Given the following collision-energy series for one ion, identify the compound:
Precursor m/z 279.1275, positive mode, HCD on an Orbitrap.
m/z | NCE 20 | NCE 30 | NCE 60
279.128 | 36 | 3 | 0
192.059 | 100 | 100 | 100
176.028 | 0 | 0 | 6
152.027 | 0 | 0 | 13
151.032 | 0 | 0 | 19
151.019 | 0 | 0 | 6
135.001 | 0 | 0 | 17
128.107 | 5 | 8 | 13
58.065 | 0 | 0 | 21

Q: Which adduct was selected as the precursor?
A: [M+H]+
Q: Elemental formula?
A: C13H18N4OS
Q: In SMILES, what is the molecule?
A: CC(CN1CCOCC1)Nc1ncnc2sccc12
